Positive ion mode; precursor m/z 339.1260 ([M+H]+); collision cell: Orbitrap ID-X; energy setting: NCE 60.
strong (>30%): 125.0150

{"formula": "C20H19ClN2O", "fragments": "125.0150 C7H6Cl+", "diagnostic_ions": "125.0150 = chlorobenzyl", "name": "1-{4-[(2-chlorobenzyl)oxy]phenyl}-N-(pyridin-2-ylmethyl)methanamine", "smiles": "Clc1ccccc1COc1ccc(CNCc2ccccn2)cc1"}
